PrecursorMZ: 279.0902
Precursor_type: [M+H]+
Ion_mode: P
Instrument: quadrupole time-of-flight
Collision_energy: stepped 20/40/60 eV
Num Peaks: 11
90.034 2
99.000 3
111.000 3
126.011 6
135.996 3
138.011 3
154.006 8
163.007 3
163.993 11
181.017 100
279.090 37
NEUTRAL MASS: 278.0822
PRECURSOR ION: C14H16ClN2O2+
FRAGMENTS: 181.017 C8H6ClN2O+, 163.993 C8H3ClNO+, 163.007 C8H4ClN2+
FORMULA: C14H15ClN2O2
RDBE: 8
GROUPS: alcohol, benzene ring, pyrimidine, aryl chloride
SMILES: O=c1c2ccc(Cl)cc2ncn1CC1(O)CCCC1
NAME: 7-chloro-3-[(1-hydroxycyclopentyl)methyl]-3,4-dihydroquinazolin-4-one
